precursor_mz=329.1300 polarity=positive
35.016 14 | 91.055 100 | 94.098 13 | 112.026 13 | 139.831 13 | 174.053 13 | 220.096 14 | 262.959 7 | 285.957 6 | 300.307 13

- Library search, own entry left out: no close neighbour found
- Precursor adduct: [M+H]+
- Molecule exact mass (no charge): 328.1223
- Candidate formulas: C18H17FN2O3 (+1.2 ppm), C16H22FO4P (-3.8 ppm), C14H23ClF2O4 (-7.8 ppm), C8H21ClN8O2S (+9.3 ppm); 59 CHNOPSFCl formulas within 10 ppm
- Write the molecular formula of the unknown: C18H17FN2O3
- Note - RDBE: 11
- Structural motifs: amide, alcohol, nitrile, benzene ring, aryl fluoride
- Can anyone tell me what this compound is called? 3-[(2-cyano-4-fluorophenyl)methoxy]-N-(2-hydroxypropyl)benzamide
- Write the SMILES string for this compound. N#Cc1cc(F)ccc1COc1cccc(C(=O)NCC(C)O)c1
- Which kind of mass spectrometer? Bruker timsTOF Pro 2
- Energy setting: stepped 20/40/60 eV
- CCS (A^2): 252.9
